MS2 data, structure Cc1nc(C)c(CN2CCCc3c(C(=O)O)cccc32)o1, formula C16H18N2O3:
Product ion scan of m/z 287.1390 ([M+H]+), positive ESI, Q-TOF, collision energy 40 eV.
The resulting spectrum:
dominant (over 30%): 98.0604 [C5H8NO+] 110.0605 [C6H8NO+] 111.0681 [C6H9NO+] 182.0968 190.0866 [C11H12NO2+] 228.1023 | intermediate (5 to 30%): 144.0811 [C10H10N+] 172.0761 [C11H10NO+]
CCS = 170.7
